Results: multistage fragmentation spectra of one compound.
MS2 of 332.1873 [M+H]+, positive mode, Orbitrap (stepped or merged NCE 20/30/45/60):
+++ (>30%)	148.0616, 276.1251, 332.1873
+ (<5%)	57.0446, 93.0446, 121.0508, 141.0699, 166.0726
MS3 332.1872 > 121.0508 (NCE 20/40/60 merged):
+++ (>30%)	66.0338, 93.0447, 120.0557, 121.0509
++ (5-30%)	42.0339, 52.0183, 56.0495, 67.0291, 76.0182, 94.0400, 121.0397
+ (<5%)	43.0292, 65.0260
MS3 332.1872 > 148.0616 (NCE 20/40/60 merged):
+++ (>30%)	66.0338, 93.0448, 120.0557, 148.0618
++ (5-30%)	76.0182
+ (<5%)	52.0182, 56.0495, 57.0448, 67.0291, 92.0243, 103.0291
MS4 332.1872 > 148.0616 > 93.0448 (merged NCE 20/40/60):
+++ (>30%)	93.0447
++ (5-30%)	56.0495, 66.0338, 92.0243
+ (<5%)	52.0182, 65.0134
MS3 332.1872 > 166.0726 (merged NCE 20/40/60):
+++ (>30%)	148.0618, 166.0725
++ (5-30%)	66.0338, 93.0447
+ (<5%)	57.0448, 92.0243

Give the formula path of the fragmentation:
C20H22N5+ -(C14H16)-> C6H6N5+ -(CHN3)-> C5H5N2+
FORMULA	C20H21N5
SMILES	CC(C)(C)n1nc(Cc2cccc3ccccc23)c2c(N)ncnc21
